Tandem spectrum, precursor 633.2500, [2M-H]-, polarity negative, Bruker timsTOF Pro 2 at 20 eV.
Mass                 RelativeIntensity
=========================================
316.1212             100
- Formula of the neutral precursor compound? C15H16FN5O2
- Interpreted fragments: 316.1212 C15H15FN5O2-
- rdbe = 10
